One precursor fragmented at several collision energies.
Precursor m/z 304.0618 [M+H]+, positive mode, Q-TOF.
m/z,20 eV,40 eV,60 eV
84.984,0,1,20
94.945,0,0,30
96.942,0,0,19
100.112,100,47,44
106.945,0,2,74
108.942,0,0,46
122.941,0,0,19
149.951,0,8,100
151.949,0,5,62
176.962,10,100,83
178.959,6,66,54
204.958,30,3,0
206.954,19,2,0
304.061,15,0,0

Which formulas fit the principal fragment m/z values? 204.958 C6H3Cl2N2O2+, 176.962 C5H3Cl2N2O+, 100.112 C6H14N+
Write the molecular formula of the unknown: C12H15Cl2N3O2
Predicted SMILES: c1(Cl)cnn(CC(=O)N2CCCCCC2)c(=O)c1Cl
